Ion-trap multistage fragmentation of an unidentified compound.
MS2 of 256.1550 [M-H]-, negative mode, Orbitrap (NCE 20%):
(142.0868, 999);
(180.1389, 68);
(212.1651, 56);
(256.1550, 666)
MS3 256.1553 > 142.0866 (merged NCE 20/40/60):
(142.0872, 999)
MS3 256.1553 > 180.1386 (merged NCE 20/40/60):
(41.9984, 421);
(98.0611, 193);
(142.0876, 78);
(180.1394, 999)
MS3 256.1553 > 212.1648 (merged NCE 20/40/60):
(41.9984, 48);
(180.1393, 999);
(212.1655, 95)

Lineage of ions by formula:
C13H22NO4- -(C6H10O2)-> C7H12NO2-
C13H22NO4- -(C2H4O3)-> C11H18NO-
C13H22NO4- -(CO2)-> C12H22NO2-
Formula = C13H23NO4
Smiles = COC(C)CCC(=O)N1CCCC(C)(C(=O)O)C1
